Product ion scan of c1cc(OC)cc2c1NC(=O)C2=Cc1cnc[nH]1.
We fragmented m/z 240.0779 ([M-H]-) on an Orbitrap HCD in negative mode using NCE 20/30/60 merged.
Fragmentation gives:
strong (>30%): 224.0460 [C12H6N3O2-] 225.0537 [C12H7N3O2-] 240.0769 [C13H10N3O2-]
medium (5-30%): 41.9981 [CNO-] 172.0149 196.0512 [C11H6N3O-]
weak (<5%): 168.0565 [C10H6N3-] 197.0351 197.0586 [C11H7N3O-]
